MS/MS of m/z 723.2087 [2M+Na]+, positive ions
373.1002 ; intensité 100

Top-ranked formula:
C17H19FN2O3S
Instrument:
Bruker timsTOF Pro 2
Collision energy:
stepped 20/40/60 eV
CCS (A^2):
262.3
